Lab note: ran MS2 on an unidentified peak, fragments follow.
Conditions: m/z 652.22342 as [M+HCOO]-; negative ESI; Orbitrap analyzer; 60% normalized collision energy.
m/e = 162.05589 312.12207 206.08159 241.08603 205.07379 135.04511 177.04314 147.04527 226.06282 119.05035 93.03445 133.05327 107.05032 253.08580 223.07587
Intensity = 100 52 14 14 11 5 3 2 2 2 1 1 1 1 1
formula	C29H37NO13
groups	amide, phenol, alcohol, glycoside, benzene ring
smiles	CC(=O)N1CCc2ccc(O)c(OC3OC(COC4OCC(O)(CO)C4O)C(O)C(O)C3O)c2C1Cc1ccc(O)cc1
